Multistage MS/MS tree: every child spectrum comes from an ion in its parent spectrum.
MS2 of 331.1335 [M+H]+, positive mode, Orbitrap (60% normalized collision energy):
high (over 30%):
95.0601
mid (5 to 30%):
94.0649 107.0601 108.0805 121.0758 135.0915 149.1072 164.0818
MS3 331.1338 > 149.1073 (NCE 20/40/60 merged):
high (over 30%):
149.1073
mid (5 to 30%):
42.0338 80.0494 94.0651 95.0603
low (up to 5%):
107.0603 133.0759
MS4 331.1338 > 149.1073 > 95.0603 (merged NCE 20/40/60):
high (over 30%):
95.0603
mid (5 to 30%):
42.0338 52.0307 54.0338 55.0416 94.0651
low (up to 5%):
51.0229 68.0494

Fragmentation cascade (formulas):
C15H19N6OS+ -(C6H6N4OS)-> C9H13N2+ -(C4H6)-> C5H7N2+
Formula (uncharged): C15H18N6OS
Enter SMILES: Cc1nsc(NC(=O)N2CCC(c3cnn(C)c3)CC2)c1C#N
